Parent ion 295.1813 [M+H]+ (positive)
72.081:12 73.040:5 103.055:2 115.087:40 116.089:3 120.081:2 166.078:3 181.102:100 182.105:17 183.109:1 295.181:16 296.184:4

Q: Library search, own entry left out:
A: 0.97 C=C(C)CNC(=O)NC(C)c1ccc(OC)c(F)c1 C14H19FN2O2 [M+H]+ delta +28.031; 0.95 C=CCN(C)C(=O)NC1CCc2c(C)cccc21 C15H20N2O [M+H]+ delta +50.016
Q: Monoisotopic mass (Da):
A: 294.1732
Q: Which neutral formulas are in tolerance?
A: C16H23FN2O2 (-1.1 ppm), C19H22N2O (+2.8 ppm), C9H23FN8S (-3.5 ppm), C13H24F2N2O3 (-5.0 ppm); 14 CHNOPSFCl formulas within 10 ppm
Q: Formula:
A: C19H22N2O
Q: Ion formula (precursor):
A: C19H23N2O+
Q: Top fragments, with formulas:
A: 181.102 C14H13+, 115.087 C5H11N2O+, 73.040 C2H5N2O+, 72.081 C4H10N+
Q: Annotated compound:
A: 3-(cyclopropylmethyl)-1-(1,2-diphenylethyl)urea
Q: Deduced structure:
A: O=C(NCC1CC1)NC(Cc1ccccc1)c1ccccc1
Q: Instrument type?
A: Bruker timsTOF Pro 2
Q: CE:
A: 20 eV
Q: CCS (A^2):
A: 170.9
